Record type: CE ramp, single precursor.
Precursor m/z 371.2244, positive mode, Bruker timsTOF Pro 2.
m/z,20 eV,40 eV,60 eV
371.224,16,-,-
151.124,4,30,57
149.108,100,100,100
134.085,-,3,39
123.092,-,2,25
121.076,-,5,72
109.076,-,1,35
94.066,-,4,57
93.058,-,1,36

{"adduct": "[M+H]+", "fragments": "149.108 C9H13N2+, 121.076 C7H9N2+, 109.076 C6H9N2+, 94.066 C6H8N+", "formula": "C21H27FN4O", "smiles": "CCN(C)c1ccc(CN2CCC(C(=O)Nc3ccc(F)cc3)CC2)cn1"}
